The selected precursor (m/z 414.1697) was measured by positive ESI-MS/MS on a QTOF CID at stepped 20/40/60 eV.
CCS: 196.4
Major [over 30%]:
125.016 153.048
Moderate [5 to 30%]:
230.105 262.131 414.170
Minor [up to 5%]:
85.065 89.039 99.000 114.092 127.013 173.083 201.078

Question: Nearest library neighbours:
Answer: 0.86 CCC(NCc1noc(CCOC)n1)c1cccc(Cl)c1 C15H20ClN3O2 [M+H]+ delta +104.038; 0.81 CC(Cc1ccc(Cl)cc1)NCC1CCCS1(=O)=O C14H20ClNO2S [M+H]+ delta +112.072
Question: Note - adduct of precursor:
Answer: [M+H]+
Question: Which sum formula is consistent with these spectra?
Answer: C21H24ClN5O2
Question: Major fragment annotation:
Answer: 262.131 C12H16N5O2+, 201.078 C10H9N4O+, 153.048 C9H10Cl+, 125.016 C7H6Cl+
Question: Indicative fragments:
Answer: 125.016 = chlorobenzyl
Question: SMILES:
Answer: CCC(c1ccc(Cl)cc1)N1CCC(OC)(c2nc(-c3cnccn3)no2)CC1
